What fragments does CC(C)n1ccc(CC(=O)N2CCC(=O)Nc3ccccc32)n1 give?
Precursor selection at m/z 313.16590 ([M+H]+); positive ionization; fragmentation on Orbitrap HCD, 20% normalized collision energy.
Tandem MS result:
| m/z | rel. int. | ion |
|---|---|---|
| 109.03954 | 2 | C5H5N2O+ |
| 123.09156 | 15 | C7H11N2+ |
| 145.07592 | 5 | C9H9N2+ |
| 151.08642 | 100 | C8H11N2O+ |
| 163.08659 | 15 | C9H11N2O+ |
| 241.14475 | 6 | C14H17N4+ |
| 295.15533 | 3 | C17H19N4O+ |
| 313.16579 | 47 | C17H21N4O2+ |
